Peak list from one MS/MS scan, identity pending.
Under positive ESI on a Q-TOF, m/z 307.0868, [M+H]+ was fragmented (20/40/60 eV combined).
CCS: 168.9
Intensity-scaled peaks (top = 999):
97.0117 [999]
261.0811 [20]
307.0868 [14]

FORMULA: C13H14N4O3S
SMILES: O=C(O)C1CCCN1C(=O)c1cn(Cc2cccs2)nn1
NAME: (2R)-1-{1-[(thiophen-2-yl)methyl]-1H-1,2,3-triazole-4-carbonyl}pyrrolidine-2-carboxylic acid
